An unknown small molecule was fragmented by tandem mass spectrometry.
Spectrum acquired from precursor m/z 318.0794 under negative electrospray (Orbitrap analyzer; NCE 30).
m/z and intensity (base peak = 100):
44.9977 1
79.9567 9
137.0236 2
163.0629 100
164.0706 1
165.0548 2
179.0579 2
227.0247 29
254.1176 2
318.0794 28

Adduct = [M-H]-
Formula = C16H17NO4S
Rdbe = 9
Groups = ester, aniline nitrogen, sulfonamide, benzene ring
Smiles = CCOC(=O)c1cccc(NS(=O)(=O)Cc2ccccc2)c1
